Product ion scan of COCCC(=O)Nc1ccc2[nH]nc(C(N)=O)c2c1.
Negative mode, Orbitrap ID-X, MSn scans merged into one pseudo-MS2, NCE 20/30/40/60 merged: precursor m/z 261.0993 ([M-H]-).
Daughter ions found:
41.9982 7
131.0490 29
132.0568 16
144.0568 9
158.0361 4
186.0673 9
218.0931 100
261.0988 28
